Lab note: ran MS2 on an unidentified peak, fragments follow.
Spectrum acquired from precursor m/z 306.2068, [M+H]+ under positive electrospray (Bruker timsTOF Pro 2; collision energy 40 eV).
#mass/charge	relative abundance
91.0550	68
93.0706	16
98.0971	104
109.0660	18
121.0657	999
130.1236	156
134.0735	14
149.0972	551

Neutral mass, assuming [M+H]+: 306.2068 - 1.0073 = 305.1995 Da.
Mass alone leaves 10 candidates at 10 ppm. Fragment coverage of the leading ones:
C11H27N7OS -0.8 ppm, 15%
C18H27NO3 +1.4 ppm, 100%
C12H28N5O2P +4.8 ppm, 16%
C11H24FN7O2 +6.5 ppm, 16%
C16H24FN5 -6.7 ppm, 100%
Tied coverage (C18H27NO3 / C16H24FN5). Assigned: C18H27NO3 | +1.4 ppm | RDBE 6
My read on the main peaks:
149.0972 C10H13O+, loss of C8H15NO2
130.1236 C7H16NO+, loss of C11H12O2
121.0657 C8H9O+, loss of C10H19NO2
98.0971 C6H12N+, loss of C12H16O3
91.0550 C7H7+, loss of C11H21NO3; benzyl/tropylium
With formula C18H27NO3, the structure that explains the spectrum is CCC(C(=O)N1CCCC(COC)C1)c1ccc(OC)cc1.
